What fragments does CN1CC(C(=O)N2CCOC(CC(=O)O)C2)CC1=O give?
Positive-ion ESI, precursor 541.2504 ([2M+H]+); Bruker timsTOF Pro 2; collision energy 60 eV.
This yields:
Big peaks (over 30%): 98.0609 [C5H8NO+]	128.0716 [C6H10NO2+]	211.1087 [C10H15N2O3+]	228.0875 [C10H14NO5+] | Mid-size peaks (5 to 30%): 86.0610 [C4H8NO+]	110.0608 [C6H8NO+]	126.0559 [C6H8NO2+]	144.0669 [C6H10NO3+]	146.0822 [C6H12NO3+]	168.0665 [C8H10NO3+]	182.0823 [C9H12NO3+]	200.0929 [C9H14NO4+]	253.1190 [C12H17N2O4+]	271.1297 [C12H19N2O5+] | Small peaks (up to 5%): 85.0291 [C4H5O2+]	100.0764 [C5H10NO+]	140.0711 [C7H10NO2+]	210.0765 [C10H12NO4+]
CCS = 219.0
